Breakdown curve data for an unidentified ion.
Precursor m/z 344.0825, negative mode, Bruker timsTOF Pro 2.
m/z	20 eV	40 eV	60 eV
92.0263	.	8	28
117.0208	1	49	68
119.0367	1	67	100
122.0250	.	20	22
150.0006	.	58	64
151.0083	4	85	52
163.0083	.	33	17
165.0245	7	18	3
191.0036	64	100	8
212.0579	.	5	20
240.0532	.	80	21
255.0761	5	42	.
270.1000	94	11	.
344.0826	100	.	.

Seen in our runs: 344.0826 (C15H14N5O3S-) tops the low-energy scan, 119.0367 (C5H3N4-) tops the high-energy scan.
- Determine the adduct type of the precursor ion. [M-H]-
- Note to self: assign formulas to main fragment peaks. 191.0036 C7H3N4OS-; 165.0245 C6H5N4S-; 163.0083 C6H3N4S-; 151.0083 C5H3N4S-; 119.0367 C5H3N4-; 117.0208 C5HN4-
- Anyone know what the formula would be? C15H15N5O3S
- Predicted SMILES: COc1ccc(NC(=O)CSc2ncnc3[nH]cnc23)cc1OC
